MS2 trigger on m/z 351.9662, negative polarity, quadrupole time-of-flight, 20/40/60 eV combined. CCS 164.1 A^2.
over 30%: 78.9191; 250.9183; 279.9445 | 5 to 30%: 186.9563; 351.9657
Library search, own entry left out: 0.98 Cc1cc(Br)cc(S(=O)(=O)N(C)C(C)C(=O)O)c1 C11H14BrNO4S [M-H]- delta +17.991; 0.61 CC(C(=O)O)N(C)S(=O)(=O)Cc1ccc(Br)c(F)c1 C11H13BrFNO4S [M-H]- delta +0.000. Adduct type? [M-H]-. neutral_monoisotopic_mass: 352.9733. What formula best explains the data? C11H13BrFNO4S. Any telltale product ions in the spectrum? 78.9191 = bromide. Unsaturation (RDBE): 5. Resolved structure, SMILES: Brc1cc(S(=O)(=O)N(C)C(C)C(=O)O)c(C)cc1F.
